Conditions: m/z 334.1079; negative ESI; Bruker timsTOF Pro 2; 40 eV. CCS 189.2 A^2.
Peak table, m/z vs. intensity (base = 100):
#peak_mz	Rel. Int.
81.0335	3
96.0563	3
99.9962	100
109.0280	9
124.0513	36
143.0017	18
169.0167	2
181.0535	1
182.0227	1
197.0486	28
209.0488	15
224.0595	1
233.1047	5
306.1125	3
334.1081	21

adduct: [M-H]-
formula: C15H18ClN5O2
smiles: Cn1ccnc(N2CCC(NC(=O)c3cc(Cl)c[nH]3)CC2)c1=O
